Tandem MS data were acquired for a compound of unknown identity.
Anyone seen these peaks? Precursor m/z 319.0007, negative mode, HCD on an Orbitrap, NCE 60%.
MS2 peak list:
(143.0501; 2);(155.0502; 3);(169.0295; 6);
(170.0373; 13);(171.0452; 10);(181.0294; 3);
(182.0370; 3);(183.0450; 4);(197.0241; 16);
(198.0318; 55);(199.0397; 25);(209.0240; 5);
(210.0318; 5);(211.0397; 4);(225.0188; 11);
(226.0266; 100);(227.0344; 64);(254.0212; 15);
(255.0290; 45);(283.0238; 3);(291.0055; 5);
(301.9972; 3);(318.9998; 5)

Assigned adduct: [M-H]-. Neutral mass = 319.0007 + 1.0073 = 320.0080 Da.
50 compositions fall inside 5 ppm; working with C15H9ClO6 (-2.5 ppm; RDBE 11).
Given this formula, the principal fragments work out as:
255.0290 C14H7O5-, loss of CHClO
254.0212 C14H6O5-, loss of CH2ClO
227.0344 C13H7O4-, loss of C2HClO2
226.0266 C13H6O4-, loss of C2H2ClO2
225.0188 C13H5O4-, loss of C2H3ClO2
210.0318 C13H6O3-, loss of C2H2ClO3
209.0240 C13H5O3-, loss of C2H3ClO3
Matched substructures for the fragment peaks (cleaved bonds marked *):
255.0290 *c1cc(O)c2c(c1)C(=O)c1cc(O)c(*)c(O)c1C2=O
254.0212 *c1cc(O)c2c(c1)C(=O)c1cc(O)c(*)c(O)c1C2=O
Which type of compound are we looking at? Benzenoids > Anthracenes > Anthraquinones
Candidate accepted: O=C1c2cc(CO)cc(O)c2C(=O)c2c1cc(O)c(Cl)c2O, C15H9ClO6.
